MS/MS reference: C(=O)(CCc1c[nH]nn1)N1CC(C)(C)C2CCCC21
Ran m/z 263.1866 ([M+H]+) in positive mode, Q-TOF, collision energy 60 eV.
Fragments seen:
81.0704	100	C6H9+
79.0548	68	C6H7+
109.1018	35	C8H13+
77.0392	30	C6H5+
96.0445	19	C5H6NO+
67.0546	18	C5H7+
91.0548	14	C7H7+
124.0512	13	C5H6N3O+
78.0345	12	C5H4N+
95.0864	11	C7H11+
93.0704	9	C7H9+
68.0504	7	C4H6N+
83.0612	6
80.0502	6	C5H6N+
105.0699	6	C8H9+
84.0452	4	C4H6NO+
